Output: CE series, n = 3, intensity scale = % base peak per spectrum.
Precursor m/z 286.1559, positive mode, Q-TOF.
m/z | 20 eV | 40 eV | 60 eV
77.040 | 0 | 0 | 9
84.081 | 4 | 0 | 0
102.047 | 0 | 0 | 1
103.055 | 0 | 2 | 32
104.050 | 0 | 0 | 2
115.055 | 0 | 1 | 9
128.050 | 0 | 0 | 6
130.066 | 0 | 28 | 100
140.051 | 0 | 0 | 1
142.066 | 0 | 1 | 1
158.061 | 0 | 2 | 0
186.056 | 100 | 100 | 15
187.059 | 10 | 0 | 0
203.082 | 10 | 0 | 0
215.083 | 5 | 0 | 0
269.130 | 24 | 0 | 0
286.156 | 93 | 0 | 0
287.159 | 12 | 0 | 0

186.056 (C11H8NO2+) dominates at low energy and 130.066 (C9H8N+) at high energy.
Precursor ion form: [M+H]+
Key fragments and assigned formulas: 269.130 C16H17N2O2+; 203.082 C11H11N2O2+; 186.056 C11H8NO2+; 130.066 C9H8N+
Elemental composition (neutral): C16H19N3O2
Inferred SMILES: Cc1c(C(=O)N2CCC(N)CC2)c(O)nc2ccccc12
Name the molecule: 3-(4-aminopiperidine-1-carbonyl)-4-methylquinolin-2-ol
